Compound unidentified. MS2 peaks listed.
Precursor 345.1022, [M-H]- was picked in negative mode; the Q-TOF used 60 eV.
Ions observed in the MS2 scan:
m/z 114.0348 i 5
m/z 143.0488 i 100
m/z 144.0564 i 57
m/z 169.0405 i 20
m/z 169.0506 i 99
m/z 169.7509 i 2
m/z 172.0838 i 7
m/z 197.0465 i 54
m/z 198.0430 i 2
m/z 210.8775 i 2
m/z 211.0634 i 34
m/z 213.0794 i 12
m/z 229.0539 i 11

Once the [M-H]- adduct is accounted for, M = 345.1022 + 1.0073 = 346.1095 Da.
formula_candidates=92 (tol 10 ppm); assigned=C16H18N4O3S; error=-1.4 ppm; rdbe=10
Going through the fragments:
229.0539 C11H9N4S-, loss of C5H8O3
213.0794 C11H9N4O-, loss of C5H8O2S
211.0634 C11H7N4O-, loss of C5H10O2S
197.0465 C10H5N4O-, loss of C6H12O2S
169.0506 C9H5N4-, loss of C7H12O3S
144.0564 C8H6N3-, loss of C8H11NO3S
114.0348 C8H4N-, loss of C8H13N3O3S
The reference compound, CCOC(=O)C1CSCCN1C(=O)c1cccc(-c2ncn[nH]2)c1, has the formula C16H18N4O3S.
